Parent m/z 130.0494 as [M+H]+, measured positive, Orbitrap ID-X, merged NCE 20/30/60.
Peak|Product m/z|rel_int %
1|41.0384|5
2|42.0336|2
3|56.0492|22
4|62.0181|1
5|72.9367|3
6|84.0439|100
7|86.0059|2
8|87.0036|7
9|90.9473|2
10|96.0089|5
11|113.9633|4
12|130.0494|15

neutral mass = 129.0426
formula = C5H7NO3
fragments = 84.0439 C4H6NO+, 56.0492 C3H6N+, 41.0384 C3H5+
np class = Amino acids and Peptides / Small peptides / Aminoacids
smiles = O=C1CCC(C(=O)O)N1
name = L-Pyroglutamic acid
